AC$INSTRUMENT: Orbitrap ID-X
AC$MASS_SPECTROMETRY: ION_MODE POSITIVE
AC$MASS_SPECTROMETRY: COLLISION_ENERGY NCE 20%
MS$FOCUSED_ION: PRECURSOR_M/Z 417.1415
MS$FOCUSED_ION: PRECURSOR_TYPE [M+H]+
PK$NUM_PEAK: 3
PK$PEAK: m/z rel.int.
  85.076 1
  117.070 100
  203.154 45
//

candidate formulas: C11H26FN8O2PS2 (+0.1 ppm), C20H24N4O2S2 (+0.4 ppm), C18H31Cl2FO3S (-3.1 ppm); 95 CHNOPSFCl formulas within 5 ppm
formula: C20H24N4O2S2
smiles: NS(=O)(=O)c1ccc(NC(=S)N2CCN(CC=Cc3ccccc3)CC2)cc1
